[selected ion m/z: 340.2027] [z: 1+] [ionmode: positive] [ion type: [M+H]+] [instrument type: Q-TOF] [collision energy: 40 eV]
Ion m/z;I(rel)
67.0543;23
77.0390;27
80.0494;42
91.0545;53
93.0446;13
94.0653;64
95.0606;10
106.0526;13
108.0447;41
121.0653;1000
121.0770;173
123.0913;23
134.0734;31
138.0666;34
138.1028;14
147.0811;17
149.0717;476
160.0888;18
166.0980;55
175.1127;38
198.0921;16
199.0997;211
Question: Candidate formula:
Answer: C20H25N3O2
Question: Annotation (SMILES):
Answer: COc1ccc(C2(CNC(=O)c3cn(C)nc3C3CC3)CCC2)cc1
